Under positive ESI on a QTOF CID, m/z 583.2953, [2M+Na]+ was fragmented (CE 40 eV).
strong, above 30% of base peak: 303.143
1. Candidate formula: C13H20N4O3
